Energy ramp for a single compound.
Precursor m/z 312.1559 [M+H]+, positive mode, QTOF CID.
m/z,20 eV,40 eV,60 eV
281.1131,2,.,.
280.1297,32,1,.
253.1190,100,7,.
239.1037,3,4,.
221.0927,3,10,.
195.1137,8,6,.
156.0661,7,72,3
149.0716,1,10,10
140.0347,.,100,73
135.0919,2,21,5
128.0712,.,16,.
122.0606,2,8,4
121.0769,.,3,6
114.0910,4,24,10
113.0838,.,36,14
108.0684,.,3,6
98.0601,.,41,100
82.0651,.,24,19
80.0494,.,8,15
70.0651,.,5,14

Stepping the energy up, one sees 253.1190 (C12H17N2O4+) lose its lead to 98.0601 (C5H8NO+).
{"formula": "C14H21N3O5", "smiles": "CNC(=O)C1(COC)CCCN1C(=O)c1cc(COC)on1", "name": "2-(methoxymethyl)-1-[5-(methoxymethyl)-1,2-oxazole-3-carbonyl]-N-methylpyrrolidine-2-carboxamide"}
